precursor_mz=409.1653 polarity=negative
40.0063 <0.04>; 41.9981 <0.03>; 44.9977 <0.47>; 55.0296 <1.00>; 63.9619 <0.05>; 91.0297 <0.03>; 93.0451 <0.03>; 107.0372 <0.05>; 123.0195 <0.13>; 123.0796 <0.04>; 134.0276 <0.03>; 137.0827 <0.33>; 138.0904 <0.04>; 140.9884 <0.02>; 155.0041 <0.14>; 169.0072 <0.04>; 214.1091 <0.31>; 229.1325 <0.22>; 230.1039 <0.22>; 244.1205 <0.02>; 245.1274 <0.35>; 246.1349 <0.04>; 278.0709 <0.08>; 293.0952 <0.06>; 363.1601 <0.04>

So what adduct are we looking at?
[M+HCOO]-
Top-ranked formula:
C16H24N6O2S
Can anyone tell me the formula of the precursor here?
C17H25N6O4S-
Assign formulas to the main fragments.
278.0709 C11H12N5O2S-; 138.0904 C6H10N4-; 137.0827 C6H9N4-; 123.0796 C6H9N3-; 63.9619 O2S-
RDBE:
8
What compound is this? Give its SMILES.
CC(C)c1nnc(CNc2ccc(S(=O)(=O)N3CCCC3)cn2)n1C
MS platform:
Orbitrap ID-X
CE:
60% (normalized)
